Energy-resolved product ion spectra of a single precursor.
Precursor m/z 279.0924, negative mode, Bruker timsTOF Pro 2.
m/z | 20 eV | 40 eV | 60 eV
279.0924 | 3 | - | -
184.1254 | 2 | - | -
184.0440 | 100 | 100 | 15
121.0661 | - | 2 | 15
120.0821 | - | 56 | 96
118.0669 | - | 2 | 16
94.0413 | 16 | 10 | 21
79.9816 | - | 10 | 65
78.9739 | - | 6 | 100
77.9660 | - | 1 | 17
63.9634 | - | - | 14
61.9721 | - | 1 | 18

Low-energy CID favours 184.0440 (C8H10NO2S-), whereas high-energy CID favours 78.9739 (HNO2S-).
Question: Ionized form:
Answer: [M-H]-
Question: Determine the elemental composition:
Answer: C12H16N4O2S
Question: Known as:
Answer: 3,4-dimethyl-N-[1-(1H-1,2,4-triazol-3-yl)ethyl]benzene-1-sulfonamide
Question: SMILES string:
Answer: Cc1ccc(S(=O)(=O)NC(C)c2nc[nH]n2)cc1C
